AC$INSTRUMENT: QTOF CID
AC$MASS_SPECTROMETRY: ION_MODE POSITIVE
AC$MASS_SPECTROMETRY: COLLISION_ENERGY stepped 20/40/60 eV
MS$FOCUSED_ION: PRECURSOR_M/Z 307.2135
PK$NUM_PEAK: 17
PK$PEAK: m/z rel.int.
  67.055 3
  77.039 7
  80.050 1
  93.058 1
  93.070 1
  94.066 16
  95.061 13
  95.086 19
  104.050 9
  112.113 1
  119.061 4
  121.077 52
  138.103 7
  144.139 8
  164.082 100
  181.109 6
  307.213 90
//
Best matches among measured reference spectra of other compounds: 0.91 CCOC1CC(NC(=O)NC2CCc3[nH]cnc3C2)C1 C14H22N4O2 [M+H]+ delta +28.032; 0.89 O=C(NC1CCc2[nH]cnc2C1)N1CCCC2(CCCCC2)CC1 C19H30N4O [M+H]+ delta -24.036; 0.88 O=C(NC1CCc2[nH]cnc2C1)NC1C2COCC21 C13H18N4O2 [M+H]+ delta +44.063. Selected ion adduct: [M+H]+. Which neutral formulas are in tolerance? C13H27FN4O3 (-1.6 ppm), C16H26N4O2 (+2.1 ppm), C11H27ClN8 (+4.9 ppm), C9H23FN10O (+7.2 ppm); 11 CHNOPSFCl formulas within 10 ppm. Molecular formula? C16H26N4O2. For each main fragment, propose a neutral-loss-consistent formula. 164.082 C8H10N3O+; 144.139 C8H18NO+; 138.103 C7H12N3+; 121.077 C7H9N2+; 104.050 C7H6N+; 95.086 C7H11+; 95.061 C5H7N2+; 94.066 C6H8N+. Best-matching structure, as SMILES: COCC1CCC(NC(=O)NC2CCc3[nH]cnc3C2)CC1.
